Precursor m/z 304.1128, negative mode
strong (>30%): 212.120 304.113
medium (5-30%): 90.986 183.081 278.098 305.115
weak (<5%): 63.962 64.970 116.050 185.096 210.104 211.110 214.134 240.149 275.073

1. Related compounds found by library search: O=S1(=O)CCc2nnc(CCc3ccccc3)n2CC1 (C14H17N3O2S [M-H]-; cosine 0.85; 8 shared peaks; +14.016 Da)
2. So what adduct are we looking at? [M-H]-
3. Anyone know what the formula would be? C15H19N3O2S
4. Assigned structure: CCC(c1ccccc1)c1nnc2n1CCS(=O)(=O)CC2
5. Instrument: Bruker timsTOF Pro 2
6. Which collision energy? 20/40/60 eV combined
7. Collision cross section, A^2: 170.8
